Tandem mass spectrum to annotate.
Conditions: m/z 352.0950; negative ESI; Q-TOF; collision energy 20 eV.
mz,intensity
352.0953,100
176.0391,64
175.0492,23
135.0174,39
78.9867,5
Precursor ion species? [M-H]-. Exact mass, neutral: 353.1021. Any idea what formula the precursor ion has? C13H17F3N3O3S-. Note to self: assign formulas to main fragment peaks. 176.0391 C6H10NO3S-, 175.0492 C7H6F3N2-, 135.0174 C4H2F3N2-, 78.9867 CH3O2S-. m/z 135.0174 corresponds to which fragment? C4H2F3N2-. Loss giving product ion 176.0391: C7H7F3N2. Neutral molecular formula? C13H18F3N3O3S. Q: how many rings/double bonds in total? 5. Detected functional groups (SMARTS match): amide, sulfone, pyrazole, trifluoromethyl. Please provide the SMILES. C(F)(F)(F)c1cc(C(=O)NC(C)CCS(C)(=O)=O)n(C2CC2)n1.
